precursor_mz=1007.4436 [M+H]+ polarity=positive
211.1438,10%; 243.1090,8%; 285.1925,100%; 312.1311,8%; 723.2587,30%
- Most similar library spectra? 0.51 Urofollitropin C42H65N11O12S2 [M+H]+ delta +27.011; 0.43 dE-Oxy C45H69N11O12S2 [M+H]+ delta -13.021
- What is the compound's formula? C43H66N12O12S2
- Top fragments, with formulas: 723.2587 C30H43N8O9S2+
- State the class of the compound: Amino acids, peptides, and analogues
- What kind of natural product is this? Amino acids and Peptides > Oligopeptides
- Assigned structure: CCC(C)C1NC(=O)C(Cc2ccc(O)cc2)NC(=O)C(N)CSSCC(C(=O)N2CCCC2C(=O)NC(CC(C)C)C(=O)NCC(N)=O)NC(=O)C(CC(N)=O)NC(=O)C(CCC(N)=O)NC1=O
- Library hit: oxystin
- Instrument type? Orbitrap ID-X
- Energy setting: NCE 20%
